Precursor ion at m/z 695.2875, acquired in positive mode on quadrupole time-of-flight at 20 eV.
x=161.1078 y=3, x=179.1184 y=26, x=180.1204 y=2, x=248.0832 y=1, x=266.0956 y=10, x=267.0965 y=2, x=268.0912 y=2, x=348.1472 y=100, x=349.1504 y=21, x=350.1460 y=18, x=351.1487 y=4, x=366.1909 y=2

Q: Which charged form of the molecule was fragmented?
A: [2M+H]+
Q: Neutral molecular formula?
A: C18H22ClN3O2
Q: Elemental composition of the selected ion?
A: C36H45Cl2N6O4+
Q: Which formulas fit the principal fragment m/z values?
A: 348.1472 C18H23ClN3O2+, 179.1184 C10H15N2O+
Q: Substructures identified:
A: amide, alcohol, benzene ring, pyrazole, aryl chloride
Q: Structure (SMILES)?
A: c1nn(C)cc1C(NC(=O)c1ccc(C)cc1Cl)C1(CO)CCC1
